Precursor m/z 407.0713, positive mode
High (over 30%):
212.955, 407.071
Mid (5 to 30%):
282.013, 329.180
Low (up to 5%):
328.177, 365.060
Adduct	[M+H]+
Formula	C17H19BrN4O3
Smiles	n1(C2CCN(C(=O)c3cc(OC)ccc3Br)C2)cc(NC(C)=O)cn1
Name	N-{1-[1-(2-bromo-5-methoxybenzoyl)pyrrolidin-3-yl]-1H-pyrazol-4-yl}acetamide
Instrument	Orbitrap ID-X
Collision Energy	20% (normalized)
